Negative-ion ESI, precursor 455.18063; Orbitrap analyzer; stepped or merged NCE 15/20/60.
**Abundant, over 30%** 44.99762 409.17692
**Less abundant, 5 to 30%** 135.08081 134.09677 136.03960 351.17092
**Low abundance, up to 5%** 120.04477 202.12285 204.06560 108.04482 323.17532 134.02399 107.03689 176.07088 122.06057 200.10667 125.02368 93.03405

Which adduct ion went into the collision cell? [M+HCOO]-. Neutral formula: C23H26N2O5. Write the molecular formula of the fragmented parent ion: C24H27N2O7-. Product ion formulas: 351.17092 C21H23N2O3-; 204.06560 C11H10NO3-; 202.12285 C13H16NO-; 136.03960 C7H6NO2-; 135.08081 C9H11O-; 134.09677 C9H12N-; 120.04477 C7H6NO-; 44.99762 CHO2-. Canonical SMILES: C(C)(C)c1ccc(OCC(=O)NCC2CC(=O)N(c3ccc4c(c3)OCO4)C2)cc1.
